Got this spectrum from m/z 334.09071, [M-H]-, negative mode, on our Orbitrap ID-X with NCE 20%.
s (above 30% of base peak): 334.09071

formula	C20H17NO2S
